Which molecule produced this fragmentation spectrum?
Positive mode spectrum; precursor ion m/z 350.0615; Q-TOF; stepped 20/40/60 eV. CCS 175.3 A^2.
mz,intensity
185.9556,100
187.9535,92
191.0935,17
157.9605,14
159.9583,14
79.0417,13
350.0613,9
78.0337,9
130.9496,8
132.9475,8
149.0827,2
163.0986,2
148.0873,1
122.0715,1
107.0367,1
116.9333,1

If [M+H]+ is correct, the neutral compound is 350.0615 - 1.0073 = 349.0542 Da.
Allowing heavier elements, C14H16BrN5O fits at +1.1 ppm (RDBE 9).
Assigned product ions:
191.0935 C9H11N4O+, loss of C5H6BrN
185.9556 C6H5BrNO+, loss of C8H12N4
157.9605 C5H5BrN+, loss of C9H12N4O
79.0417 C5H5N+, loss of C9H12BrN4O
78.0337 C5H4N+, loss of C9H13BrN4O
Result: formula C14H16BrN5O, SMILES Cn1cc(Br)cc1C(=O)N1CCN(c2ncccn2)CC1
